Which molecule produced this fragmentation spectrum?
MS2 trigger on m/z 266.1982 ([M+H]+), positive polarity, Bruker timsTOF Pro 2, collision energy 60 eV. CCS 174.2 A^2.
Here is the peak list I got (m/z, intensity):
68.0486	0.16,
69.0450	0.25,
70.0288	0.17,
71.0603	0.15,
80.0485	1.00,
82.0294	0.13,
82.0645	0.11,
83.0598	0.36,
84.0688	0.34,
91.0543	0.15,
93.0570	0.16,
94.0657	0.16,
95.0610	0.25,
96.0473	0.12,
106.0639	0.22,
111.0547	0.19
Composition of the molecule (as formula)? C13H23N5O
Elucidated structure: CC(C)CCn1cc(C(=O)N2CCNC(C)C2)nn1
